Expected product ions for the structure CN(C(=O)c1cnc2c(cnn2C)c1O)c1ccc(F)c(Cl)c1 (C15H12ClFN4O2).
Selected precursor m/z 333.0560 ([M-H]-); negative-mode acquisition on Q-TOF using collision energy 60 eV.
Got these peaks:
abundant (over 30%):
102.035,122.042,131.013
less abundant (5 to 30%):
75.024,133.029,144.986,146.036,158.017
CCS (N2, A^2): 173.2
